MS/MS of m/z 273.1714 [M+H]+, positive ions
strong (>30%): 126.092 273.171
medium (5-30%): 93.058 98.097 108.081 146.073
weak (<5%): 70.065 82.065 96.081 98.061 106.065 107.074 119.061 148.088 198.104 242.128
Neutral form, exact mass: 272.1637
Formulas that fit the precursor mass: C7H22ClFN8 (+0.5 ppm), C15H20N4O (+1.5 ppm), C12H21FN4O2 (-2.7 ppm), C14H25ClN2O (-5.2 ppm), C8H17FN10 (+7.2 ppm); 10 CHNOPSFCl formulas within 10 ppm
Write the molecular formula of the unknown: C15H20N4O
Assign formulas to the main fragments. 146.073 C8H8N3+; 126.092 C7H12NO+; 108.081 C7H10N+; 98.097 C6H12N+; 98.061 C5H8NO+; 96.081 C6H10N+; 93.058 C6H7N+; 70.065 C4H8N+
Loss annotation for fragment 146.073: C7H13NO
Structural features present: amide, tertiary amine, benzene ring, piperidine, pyrazole
SMILES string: Cc1n[nH]c2cc(NC(=O)C3CCN(C)CC3)ccc12
Instrument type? Bruker timsTOF Pro 2
Collision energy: stepped 20/40/60 eV
Collision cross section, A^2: 171.7
